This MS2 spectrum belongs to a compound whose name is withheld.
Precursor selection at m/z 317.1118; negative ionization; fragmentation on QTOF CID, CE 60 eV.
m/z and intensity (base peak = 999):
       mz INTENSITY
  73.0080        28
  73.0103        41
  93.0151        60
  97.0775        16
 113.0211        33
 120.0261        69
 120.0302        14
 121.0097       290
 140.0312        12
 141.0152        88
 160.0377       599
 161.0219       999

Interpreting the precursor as [M-H]- gives M = 317.1118 + 1.0073, i.e. 318.1191 Da.
Searched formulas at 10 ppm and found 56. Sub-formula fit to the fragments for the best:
C14H17F3N2O3 -0.2 ppm, 99%
C12H14N8O3 +0.6 ppm, 94%
C10H16F2N8S +1.3 ppm, 83%
C12H22N4O2S2 +2.1 ppm, 84%
C11H18N4O7 +4.8 ppm, 81%
Selected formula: C14H17F3N2O3 (error -0.2 ppm, RDBE 6).
Main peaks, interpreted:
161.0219 C7H4F3O-, loss of C7H12N2O2
141.0152 C7H3F2O-, loss of C7H13FN2O2
121.0097 C7H2FO-, loss of C7H14F2N2O2
113.0211 C6H3F2-, loss of C8H13FN2O3
For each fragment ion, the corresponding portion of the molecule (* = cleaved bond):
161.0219 *Oc1cccc(C(F)(F)F)c1
ID: CC(C)(C)NC(=O)NC(=O)COc1cccc(C(F)(F)F)c1  FORMULA: C14H17F3N2O3
